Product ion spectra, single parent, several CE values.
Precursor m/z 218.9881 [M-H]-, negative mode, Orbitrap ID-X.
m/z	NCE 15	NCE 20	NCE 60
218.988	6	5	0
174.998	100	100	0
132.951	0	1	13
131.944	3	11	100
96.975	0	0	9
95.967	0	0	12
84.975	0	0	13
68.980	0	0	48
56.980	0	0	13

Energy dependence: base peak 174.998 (C7H8ClOS-) at low CE -> 131.944 (C4HClOS-) at high CE.
Fragments	174.998 C7H8ClOS-; 131.944 C4HClOS-; 95.967 C4OS-
Formula	C8H9ClO3S
Smiles	CC(C)Oc1cc(C(=O)O)sc1Cl
